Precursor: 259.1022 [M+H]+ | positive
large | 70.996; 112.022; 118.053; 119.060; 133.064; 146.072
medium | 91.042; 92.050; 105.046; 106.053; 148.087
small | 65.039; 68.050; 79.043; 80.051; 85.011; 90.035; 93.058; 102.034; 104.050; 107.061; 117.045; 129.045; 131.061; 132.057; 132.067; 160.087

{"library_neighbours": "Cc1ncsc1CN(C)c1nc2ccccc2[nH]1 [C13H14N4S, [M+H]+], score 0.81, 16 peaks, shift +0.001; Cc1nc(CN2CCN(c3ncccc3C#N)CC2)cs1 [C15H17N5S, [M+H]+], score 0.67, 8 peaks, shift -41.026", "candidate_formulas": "C7H13F3N4O3 (+3.7 ppm), C13H14N4S (+3.9 ppm), C9H19FO5S (+4.7 ppm), C9H20ClFN2OS (-7.6 ppm), C15H15ClN2 (+9.9 ppm); 24 CHNOPSFCl formulas within 10 ppm", "formula": "C13H14N4S", "precursor_ion": "C13H15N4S+", "fragments": "148.087 C8H10N3+, 146.072 C8H8N3+, 133.064 C7H7N3+, 131.061 C8H7N2+, 129.045 C8H5N2+, 119.060 C7H7N2+, 118.053 C7H6N2+, 112.022 C5H6NS+", "smiles": "Cc1ncc(CN(C)c2nc3ccccc3[nH]2)s1", "name": "N-methyl-N-[(2-methyl-1,3-thiazol-5-yl)methyl]-1H-1,3-benzodiazol-2-amine", "instrument": "Bruker timsTOF Pro 2", "collision_energy": "60 eV", "ccs": "158.9"}
